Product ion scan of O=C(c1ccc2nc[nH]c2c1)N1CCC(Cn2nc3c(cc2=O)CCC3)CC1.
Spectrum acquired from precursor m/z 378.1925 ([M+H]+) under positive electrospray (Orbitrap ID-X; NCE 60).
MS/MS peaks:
98.0960  68 "C6H12N+"
117.0444  23 "C7H5N2+"
135.0548  52 "C7H7N2O+"
145.0392  999 "C8H5N2O+"
